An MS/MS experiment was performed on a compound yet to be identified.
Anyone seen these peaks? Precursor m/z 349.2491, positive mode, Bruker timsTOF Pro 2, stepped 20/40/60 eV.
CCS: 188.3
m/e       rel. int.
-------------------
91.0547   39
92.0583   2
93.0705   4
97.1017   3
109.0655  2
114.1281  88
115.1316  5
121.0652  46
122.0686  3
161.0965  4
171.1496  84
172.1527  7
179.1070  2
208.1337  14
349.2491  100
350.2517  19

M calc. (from [M+H]+): 349.2491 - 1.0073 = 348.2418 Da
10 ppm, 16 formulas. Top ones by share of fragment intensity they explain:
C20H32N2O3 +1.5 ppm, 90%
C15H33ClN6O +4.0 ppm, 59%
C14H33N6O2P +4.5 ppm, 69%
C16H28N8O +9.2 ppm, 83%
With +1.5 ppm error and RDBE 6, C20H32N2O3 fits the fragments better than the alternatives.
Formulas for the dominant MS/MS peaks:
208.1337 C12H18NO2+, loss of C8H15NO
171.1496 C9H19N2O+, loss of C11H14O2
161.0965 C11H13O+, loss of C9H20N2O2
121.0652 C8H9O+, loss of C12H24N2O2
114.1281 C7H16N+, loss of C13H17NO3
93.0705 C7H9+, loss of C13H24N2O3
91.0547 C7H7+, loss of C13H26N2O3; benzyl/tropylium
Suggested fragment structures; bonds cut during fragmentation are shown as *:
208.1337 *CNC(C)(CO)Cc1ccccc1OC
171.1496 *NCC(=O)N1C(C)CCCC1C
161.0965 *CC(*)(C)Cc1ccccc1OC
121.0652 *Cc1ccccc1OC
ID: COc1ccccc1CC(C)(CO)NCC(=O)N1C(C)CCCC1C  FORMULA: C20H32N2O3
